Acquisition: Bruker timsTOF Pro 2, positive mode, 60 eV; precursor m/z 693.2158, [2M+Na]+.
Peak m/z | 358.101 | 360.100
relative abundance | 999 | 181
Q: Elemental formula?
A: C16H21N3OS2
Q: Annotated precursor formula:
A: C32H42N6NaO2S4+
